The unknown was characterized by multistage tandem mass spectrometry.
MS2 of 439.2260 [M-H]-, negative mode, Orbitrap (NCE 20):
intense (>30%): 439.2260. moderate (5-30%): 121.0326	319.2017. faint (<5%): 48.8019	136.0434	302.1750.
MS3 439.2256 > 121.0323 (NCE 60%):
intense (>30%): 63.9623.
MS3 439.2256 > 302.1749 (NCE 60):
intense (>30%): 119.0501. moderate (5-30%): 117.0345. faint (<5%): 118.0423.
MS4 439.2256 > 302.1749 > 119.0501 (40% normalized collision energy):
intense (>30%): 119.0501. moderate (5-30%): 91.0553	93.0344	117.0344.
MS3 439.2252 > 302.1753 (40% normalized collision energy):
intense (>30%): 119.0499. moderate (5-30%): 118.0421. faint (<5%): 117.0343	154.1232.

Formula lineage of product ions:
C22H35N2O5S- -(C18H26N2O3)-> C4H9O2S-
C22H35N2O5S- -(C4H11NO2S)-> C18H24NO3- -(C10H17NO2)-> C8H7O-
{"formula": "C22H36N2O5S", "class": "Organic acids and derivatives > Carboxylic acids and derivatives > Amino acids, peptides, and analogues", "name": "tirofiban", "smiles": "CCCCS(=O)(=O)NC(Cc1ccc(OCCCCC2CCNCC2)cc1)C(=O)O"}
